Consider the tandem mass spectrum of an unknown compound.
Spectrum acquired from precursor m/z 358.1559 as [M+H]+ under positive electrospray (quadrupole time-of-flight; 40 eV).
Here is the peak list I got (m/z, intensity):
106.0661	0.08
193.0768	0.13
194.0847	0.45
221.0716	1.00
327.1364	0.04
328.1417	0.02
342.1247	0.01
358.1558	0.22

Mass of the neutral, [M+H]+ basis: 358.1559 - 1.0073 = 357.1486 Da
Elemental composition C22H19N3O2 (+2.5 ppm, RDBE 15), picked from 68 formulas within 10 ppm.
Sub-formulas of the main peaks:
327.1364 C21H17N3O+, loss of CH3O
221.0716 C14H9N2O+, loss of C8H11NO
194.0847 C13H10N2+, loss of C9H10NO2
193.0768 C13H9N2+, loss of C9H11NO2
106.0661 C7H8N+, loss of C15H12N2O2
This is 4-(1H-1,3-benzodiazol-1-yl)-N-[4-(methoxymethyl)phenyl]benzamide (C22H19N3O2): COCc1ccc(NC(=O)c2ccc(-n3cnc4ccccc43)cc2)cc1
